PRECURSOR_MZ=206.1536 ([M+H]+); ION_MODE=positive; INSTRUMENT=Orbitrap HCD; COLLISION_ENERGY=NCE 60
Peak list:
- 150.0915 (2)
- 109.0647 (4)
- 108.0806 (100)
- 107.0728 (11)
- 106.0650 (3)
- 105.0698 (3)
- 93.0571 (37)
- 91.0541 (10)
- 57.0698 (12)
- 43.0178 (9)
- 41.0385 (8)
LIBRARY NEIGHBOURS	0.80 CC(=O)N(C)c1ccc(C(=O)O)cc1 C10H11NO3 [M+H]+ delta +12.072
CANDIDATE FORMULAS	C13H19NO (-1.7 ppm)
FORMULA	C13H19NO
DIAGNOSTIC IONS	91.0541 = benzyl/tropylium, 57.0698 = butyl cation
GROUPS	amide, benzene ring
SMILES	CCCCc1ccc(NC(C)=O)c(C)c1
